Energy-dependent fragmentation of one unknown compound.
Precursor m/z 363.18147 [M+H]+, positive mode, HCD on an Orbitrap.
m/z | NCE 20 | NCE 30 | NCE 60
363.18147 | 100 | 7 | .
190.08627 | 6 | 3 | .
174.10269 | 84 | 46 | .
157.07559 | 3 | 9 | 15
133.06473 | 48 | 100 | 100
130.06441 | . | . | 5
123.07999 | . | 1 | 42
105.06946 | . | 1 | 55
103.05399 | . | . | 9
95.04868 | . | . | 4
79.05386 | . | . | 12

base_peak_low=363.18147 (C21H23N4O2+); base_peak_high=133.06473 (C9H9O+)
fragments: 174.10269 C10H12N3+, 157.07559 C10H9N2+, 133.06473 C9H9O+, 105.06946 C8H9+, 79.05386 C6H7+
formula: C21H22N4O2
smiles: Cc1cc(C)cc(C(=O)NCC(=O)NCc2ccccc2-n2ccnc2)c1
